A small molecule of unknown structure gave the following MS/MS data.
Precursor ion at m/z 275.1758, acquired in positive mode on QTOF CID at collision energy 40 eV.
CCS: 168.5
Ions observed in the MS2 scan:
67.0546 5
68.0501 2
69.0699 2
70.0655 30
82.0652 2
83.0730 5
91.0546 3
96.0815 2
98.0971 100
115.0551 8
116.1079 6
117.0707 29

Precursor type [M+H]+; M(neutral) = 275.1758 - 1.0073 = 274.1685 Da.
Within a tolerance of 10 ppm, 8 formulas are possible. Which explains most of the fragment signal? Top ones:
C9H22N8S -1.1 ppm, 81%
C16H22N2O2 +1.4 ppm, 100%
C13H23FN2O3 -2.7 ppm, 79%
C11H23ClN6 +4.6 ppm, 79%
C9H19FN8O +7.1 ppm, 81%
Formula C16H22N2O2 matches the most product ion signal (+1.4 ppm, 7 rings plus double bonds).
Fragments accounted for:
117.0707 C9H9+, loss of C7H14N2O2
116.1079 C6H14NO+, loss of C10H9NO
115.0551 C9H7+, loss of C7H16N2O2
98.0971 C6H12N+, loss of C10H11NO2
70.0655 C4H8N+, loss of C12H15NO2
Substructures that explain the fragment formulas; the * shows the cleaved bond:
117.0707 *C1Cc2ccccc2C1
116.1079 *N(C)CC1(O)CCC1
115.0551 *C1Cc2ccccc2C1
98.0971 *N(C)CC1(*)CCC1
The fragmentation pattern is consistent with CN(CC1(O)CCC1)C(=O)NC1Cc2ccccc2C1, formula C16H22N2O2.
Be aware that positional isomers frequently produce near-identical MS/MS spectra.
